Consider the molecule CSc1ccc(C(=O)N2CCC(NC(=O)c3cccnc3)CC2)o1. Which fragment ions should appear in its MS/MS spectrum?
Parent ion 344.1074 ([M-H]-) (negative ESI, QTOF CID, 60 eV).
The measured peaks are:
78.035(100)(C5H4N-)  97.984(14)  118.029(11)(C7H4NO-)  121.041(7)(C6H5N2O-)  147.055(9)(C8H7N2O-)  169.040(2)  204.112(4)
Collision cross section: 190.0
